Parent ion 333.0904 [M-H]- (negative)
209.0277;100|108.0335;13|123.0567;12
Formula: C16H18N2O4S
Fragments: 209.0277 C10H9O3S-; 123.0567 C6H7N2O-; 108.0335 C5H4N2O-
Groups: amide, sulfone, methoxy, benzene ring, pyridine
Smiles: c1cc(NC(=O)c2ccccc2S(=O)(=O)CCC)cnc1OC
Instrument: Bruker timsTOF Pro 2
Collision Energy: 20 eV
Ccs: 178.6
